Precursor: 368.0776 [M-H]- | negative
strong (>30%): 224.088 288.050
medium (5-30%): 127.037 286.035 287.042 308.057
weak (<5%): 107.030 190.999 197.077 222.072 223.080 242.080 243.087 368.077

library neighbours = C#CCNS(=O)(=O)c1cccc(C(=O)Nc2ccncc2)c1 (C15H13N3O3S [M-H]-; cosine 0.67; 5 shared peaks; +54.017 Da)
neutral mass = 369.0846
formula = C17H17F2NO4S
precursor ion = C17H16F2NO4S-
smiles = CC(=O)OCc1ccc(C)c(NS(=O)(=O)c2cc(C)c(F)cc2F)c1
instrument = Bruker timsTOF Pro 2
collision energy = 40 eV
ccs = 181.8
